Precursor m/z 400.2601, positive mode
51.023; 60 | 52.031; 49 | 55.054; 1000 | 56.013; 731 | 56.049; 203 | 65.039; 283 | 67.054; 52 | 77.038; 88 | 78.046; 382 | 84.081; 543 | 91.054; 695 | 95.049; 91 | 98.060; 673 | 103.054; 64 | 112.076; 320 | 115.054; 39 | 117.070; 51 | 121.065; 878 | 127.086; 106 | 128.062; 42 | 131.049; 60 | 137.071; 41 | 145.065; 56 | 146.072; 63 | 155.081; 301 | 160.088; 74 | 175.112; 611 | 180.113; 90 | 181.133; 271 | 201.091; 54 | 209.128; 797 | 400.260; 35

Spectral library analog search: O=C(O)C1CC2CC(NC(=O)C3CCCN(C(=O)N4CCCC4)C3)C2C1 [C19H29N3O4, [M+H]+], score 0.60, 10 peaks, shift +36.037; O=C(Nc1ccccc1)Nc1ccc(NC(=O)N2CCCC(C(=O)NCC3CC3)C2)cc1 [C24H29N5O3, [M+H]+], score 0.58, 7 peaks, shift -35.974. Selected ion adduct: [M+H]+. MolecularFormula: C23H33N3O3. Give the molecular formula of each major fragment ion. 209.128 C11H17N2O2+; 175.112 C12H15O+; 121.065 C8H9O+; 98.060 C5H8NO+; 91.054 C7H7+; 84.081 C5H10N+; 56.013 C2H2NO+; 55.054 C4H7+. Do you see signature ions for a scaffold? 91.054 = benzyl/tropylium, 84.081 = tetrahydropyridinium (piperidine type). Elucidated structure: COc1cccc(CC(NC(=O)C2CCCN(C(=O)N3CCCC3)C2)C2CC2)c1. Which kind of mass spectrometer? Orbitrap ID-X, MSn scans merged into one pseudo-MS2. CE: stepped or merged NCE 20/30/40/60.
